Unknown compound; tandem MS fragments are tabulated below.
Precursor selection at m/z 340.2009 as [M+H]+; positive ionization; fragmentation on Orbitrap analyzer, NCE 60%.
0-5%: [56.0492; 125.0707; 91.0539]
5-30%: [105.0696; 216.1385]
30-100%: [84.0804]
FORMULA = C20H25N3O2
SMILES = Cc1cc(C)nc(OC2CCCN(C(=O)CCc3ccccc3)C2)n1
